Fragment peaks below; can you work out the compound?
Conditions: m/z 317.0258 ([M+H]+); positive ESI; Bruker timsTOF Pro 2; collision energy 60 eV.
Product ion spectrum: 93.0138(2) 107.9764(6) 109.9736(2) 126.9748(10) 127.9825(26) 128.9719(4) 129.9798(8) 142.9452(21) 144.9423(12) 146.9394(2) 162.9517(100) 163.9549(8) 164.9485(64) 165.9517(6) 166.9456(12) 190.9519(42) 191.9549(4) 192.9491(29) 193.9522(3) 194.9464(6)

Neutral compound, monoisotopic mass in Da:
316.0182
Deduce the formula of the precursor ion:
C13H12Cl2FN2O2+
Which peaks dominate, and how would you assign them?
162.9517 C6H2Cl2F+; 142.9452 C6HCl2+; 127.9825 C6H2ClF+; 126.9748 C6HClF+; 107.9764 C6HCl+
What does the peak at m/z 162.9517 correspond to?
C6H2Cl2F+
Which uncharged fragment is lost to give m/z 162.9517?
C7H10N2O2
Proposed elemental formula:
C13H11Cl2FN2O2
Rings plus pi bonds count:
8
Please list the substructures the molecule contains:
amide, benzene ring, aryl fluoride, aryl chloride
Assigned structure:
Cc1cc(CN(C)C(=O)c2cc(F)c(Cl)cc2Cl)no1
